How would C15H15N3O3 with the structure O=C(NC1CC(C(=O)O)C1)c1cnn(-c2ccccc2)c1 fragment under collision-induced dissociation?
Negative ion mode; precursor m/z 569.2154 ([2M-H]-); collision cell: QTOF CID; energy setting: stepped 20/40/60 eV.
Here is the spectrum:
peaks = [(143.0612, 11), (213.1031, 2), (284.1042, 100)]
CCS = 239.7
